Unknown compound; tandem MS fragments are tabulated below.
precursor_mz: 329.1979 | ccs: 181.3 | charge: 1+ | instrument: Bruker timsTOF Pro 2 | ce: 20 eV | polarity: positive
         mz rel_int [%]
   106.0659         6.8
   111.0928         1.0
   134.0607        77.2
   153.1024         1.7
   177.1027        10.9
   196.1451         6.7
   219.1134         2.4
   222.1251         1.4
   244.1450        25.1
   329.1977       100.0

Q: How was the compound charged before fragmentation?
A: [M+H]+
Q: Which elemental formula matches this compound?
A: C18H24N4O2
Q: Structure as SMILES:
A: Cn1nc(C)c(C2COCCN2C(=O)c2cc[nH]c2C2CC2)c1C
